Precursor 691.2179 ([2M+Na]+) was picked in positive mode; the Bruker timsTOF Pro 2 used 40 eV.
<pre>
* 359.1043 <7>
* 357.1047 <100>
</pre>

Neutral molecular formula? C20H18N2OS.
